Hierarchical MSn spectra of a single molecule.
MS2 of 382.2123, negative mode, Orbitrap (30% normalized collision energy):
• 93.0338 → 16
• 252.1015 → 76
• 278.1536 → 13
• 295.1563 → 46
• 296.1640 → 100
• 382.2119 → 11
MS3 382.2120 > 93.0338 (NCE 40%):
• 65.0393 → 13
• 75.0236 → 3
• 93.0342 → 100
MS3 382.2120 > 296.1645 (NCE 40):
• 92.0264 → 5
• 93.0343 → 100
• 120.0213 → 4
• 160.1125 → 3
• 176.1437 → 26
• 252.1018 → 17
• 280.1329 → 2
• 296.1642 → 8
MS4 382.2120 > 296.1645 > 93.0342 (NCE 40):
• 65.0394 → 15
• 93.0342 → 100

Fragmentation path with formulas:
C22H28N3O3- -(C16H23N3O2)-> C6H5O-
C22H28N3O3- -(C3H6N2O)-> C19H22NO2- -(C13H17NO)-> C6H5O-
ADDUCT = [M-H]-
FORMULA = C22H29N3O3
SMILES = CC(Oc1ccc(C(=O)Nc2c(C(C)C)cccc2C(C)C)cc1)C(=O)NN
